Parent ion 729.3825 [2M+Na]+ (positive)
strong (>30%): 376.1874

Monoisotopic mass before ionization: 353.1964. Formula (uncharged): C18H23N7O. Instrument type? Bruker timsTOF Pro 2. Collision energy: 60 eV. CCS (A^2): 276.9.
